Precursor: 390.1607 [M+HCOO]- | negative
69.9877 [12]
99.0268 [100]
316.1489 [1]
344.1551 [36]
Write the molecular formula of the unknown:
C17H23N5OS
Resolved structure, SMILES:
CCCc1nnsc1C(=O)NCC1CCN(c2ccncc2)CC1
Which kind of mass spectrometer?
Orbitrap ID-X
Energy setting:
merged NCE 15/20/60
